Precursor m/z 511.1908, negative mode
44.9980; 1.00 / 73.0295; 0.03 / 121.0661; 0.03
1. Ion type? [M+HCOO]-
2. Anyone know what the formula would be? C25H32ClFO5
3. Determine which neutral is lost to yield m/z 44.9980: C25H32ClFO5
4. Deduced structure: CCC(=O)OC1(C(=O)CCl)C(C)CC2C3CCC4=CC(=O)C=CC4(C)C3(F)C(O)CC21C
5. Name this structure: Clobetasol propionate
6. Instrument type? Orbitrap ID-X
7. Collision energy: NCE 60%
